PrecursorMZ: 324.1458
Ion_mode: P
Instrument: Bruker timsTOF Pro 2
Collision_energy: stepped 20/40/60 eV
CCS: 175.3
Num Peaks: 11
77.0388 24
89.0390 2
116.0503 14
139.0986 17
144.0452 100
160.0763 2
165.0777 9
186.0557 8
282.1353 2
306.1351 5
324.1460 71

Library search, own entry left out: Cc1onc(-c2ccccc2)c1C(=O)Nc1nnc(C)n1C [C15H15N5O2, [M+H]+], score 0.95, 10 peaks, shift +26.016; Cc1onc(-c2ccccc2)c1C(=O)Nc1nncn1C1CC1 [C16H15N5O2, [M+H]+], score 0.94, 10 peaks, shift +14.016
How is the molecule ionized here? [M+H]+
Formulas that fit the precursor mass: C11H22ClF4N3O (-0.7 ppm), C17H17N5O2 (+0.9 ppm), C14H26FNO2S2 (-1.2 ppm), C9H18FN7O5 (+9.8 ppm); 35 CHNOPSFCl formulas within 10 ppm
Anyone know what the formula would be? C17H17N5O2
Assign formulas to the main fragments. 306.1351 C17H16N5O+; 186.0557 C11H8NO2+; 165.0777 C7H9N4O+; 144.0452 C9H6NO+; 139.0986 C6H11N4+; 116.0503 C8H6N+; 77.0388 C6H5+
Known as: N-(5-cyclopropyl-4-methyl-4H-1,2,4-triazol-3-yl)-5-methyl-3-phenyl-1,2-oxazole-4-carboxamide
Putative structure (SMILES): c1(C(=O)Nc2nnc(C3CC3)n2C)c(-c2ccccc2)noc1C
